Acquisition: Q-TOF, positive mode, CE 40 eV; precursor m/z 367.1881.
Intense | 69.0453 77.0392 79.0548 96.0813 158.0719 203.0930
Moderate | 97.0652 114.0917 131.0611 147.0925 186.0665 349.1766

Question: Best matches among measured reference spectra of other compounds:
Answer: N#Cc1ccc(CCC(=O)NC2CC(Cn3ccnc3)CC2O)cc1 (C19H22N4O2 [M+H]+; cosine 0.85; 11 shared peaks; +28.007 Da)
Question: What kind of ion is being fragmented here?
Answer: [M+H]+
Question: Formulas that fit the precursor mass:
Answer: C19H22N6O2 (+1.1 ppm), C13H24F2N6O4 (-5.2 ppm), C15H27F5O4 (-5.8 ppm); 62 CHNOPSFCl formulas within 10 ppm
Question: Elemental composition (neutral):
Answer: C19H22N6O2
Question: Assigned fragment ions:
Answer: 203.0930 C10H11N4O+, 186.0665 C10H8N3O+, 158.0719 C9H8N3+, 131.0611 C8H7N2+, 96.0813 C6H10N+, 79.0548 C6H7+, 77.0392 C6H5+, 69.0453 C3H5N2+
Question: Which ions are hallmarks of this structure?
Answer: 77.0392 = phenyl
Question: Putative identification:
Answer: rac-N-[(1R,2R)-2-hydroxy-4-[(1H-pyrazol-1-yl)methyl]cyclopentyl]-2-[4-(4H-1,2,4-triazol-4-yl)phenyl]acetamide
Question: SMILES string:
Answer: O=C(Cc1ccc(-n2cnnc2)cc1)NC1CC(Cn2cccn2)CC1O
